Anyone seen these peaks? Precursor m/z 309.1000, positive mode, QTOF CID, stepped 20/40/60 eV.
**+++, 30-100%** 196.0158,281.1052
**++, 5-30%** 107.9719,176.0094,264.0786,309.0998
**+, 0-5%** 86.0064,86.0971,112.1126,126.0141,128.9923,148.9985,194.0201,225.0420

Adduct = [M+H]+
Candidate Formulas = C10H18Cl2N6O (+2.6 ppm), C11H15F3N4OS (+2.8 ppm), C10H17ClF4N2O2 (+4.1 ppm), C10H17FN4O4S (-8.9 ppm); 53 CHNOPSFCl formulas within 10 ppm
Formula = C11H15F3N4OS
Smiles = CC(C)CC1C(=O)NCCN1c1nc(C(F)(F)F)ns1
